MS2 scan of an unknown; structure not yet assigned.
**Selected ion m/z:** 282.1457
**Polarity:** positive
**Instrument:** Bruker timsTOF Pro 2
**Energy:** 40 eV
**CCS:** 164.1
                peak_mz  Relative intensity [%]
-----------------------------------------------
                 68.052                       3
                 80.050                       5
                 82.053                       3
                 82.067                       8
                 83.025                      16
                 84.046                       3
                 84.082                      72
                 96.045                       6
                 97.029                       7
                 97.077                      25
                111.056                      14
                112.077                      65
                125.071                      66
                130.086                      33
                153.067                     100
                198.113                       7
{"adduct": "[M+H]+", "formula": "C13H19N3O4", "rdbe": "6", "groups": "carboxylic acid, amide, pyrrolidine", "smiles": "Cc1noc(CCCC(=O)N2CCC(C)(C(=O)O)C2)n1", "name": "3-methyl-1-[4-(3-methyl-1,2,4-oxadiazol-5-yl)butanoyl]pyrrolidine-3-carboxylic acid"}
